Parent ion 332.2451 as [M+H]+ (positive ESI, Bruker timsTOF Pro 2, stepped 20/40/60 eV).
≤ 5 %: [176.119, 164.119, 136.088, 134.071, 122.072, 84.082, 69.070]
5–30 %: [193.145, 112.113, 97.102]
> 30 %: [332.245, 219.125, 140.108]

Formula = C18H29N5O
Rdbe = 7
Groups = urea, piperidine
Smiles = CC1CCCC(C)N1C(=O)N1CCCC(c2nncn2C2CC2)C1
